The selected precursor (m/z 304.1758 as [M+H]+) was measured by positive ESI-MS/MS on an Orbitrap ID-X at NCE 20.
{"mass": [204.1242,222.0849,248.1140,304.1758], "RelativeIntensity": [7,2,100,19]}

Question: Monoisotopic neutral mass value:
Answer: 303.1695
Question: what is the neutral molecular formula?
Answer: C15H21N5O2
Question: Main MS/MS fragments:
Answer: 248.1140 C11H14N5O2+, 204.1242 C10H14N5+
Question: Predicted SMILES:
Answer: CC(C)(C)OC(=O)N1CCN(c2ncnc3cc[nH]c23)CC1
